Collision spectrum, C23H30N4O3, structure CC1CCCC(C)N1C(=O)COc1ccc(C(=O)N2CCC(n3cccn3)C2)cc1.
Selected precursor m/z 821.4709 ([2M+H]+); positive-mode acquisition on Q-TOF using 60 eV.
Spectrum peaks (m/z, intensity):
112.1126 ... 69 "C7H14N+", 154.1232 ... 208 "C9H16NO+", 274.1444 ... 999 "C16H20NO3+", 411.2400 ... 52 "C23H31N4O3+"
